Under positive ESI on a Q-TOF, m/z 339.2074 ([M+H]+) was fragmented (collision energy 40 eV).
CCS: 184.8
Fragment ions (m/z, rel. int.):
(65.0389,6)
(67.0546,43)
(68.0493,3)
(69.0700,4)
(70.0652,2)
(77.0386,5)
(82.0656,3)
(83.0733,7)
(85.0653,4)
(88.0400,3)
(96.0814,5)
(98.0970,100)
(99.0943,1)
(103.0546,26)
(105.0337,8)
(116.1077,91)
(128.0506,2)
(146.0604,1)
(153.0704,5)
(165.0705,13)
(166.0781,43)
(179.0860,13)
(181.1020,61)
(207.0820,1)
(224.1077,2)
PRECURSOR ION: C21H27N2O2+
FRAGMENTS: 181.1020 C14H13+, 116.1077 C6H14NO+, 98.0970 C6H12N+
FORMULA: C21H26N2O2
RDBE: 10
GROUPS: alcohol, urea, benzene ring
NAME: 1-(2,2-diphenylethyl)-3-[(3-hydroxycyclobutyl)methyl]-3-methylurea
SMILES: CN(CC1CC(O)C1)C(=O)NCC(c1ccccc1)c1ccccc1
